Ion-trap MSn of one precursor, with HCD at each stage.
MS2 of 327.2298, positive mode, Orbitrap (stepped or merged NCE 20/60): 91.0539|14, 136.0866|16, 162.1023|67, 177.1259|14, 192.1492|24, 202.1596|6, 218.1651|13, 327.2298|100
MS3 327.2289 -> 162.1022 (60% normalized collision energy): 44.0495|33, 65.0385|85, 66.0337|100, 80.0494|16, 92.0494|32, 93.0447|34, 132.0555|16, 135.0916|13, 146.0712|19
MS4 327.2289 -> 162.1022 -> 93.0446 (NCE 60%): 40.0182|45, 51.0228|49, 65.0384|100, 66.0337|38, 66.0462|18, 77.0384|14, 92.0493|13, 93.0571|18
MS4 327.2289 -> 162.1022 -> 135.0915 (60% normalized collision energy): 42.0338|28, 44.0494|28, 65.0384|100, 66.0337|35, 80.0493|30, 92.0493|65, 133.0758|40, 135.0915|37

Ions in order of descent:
C18H27N6+ -(C9H15N3)-> C9H12N3+ -(C4H7N)-> C5H5N2+
C18H27N6+ -(C9H15N3)-> C9H12N3+ -(CHN)-> C8H11N2+
1. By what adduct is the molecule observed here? [M+H]+
2. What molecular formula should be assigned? C18H26N6
3. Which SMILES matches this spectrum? Cc1nc(N2CCN(c3ncncc3C)CC2)cc(C(C)(C)C)n1
4. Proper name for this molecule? 4-tert-butyl-2-methyl-6-[4-(5-methylpyrimidin-4-yl)piperazin-1-yl]pyrimidine
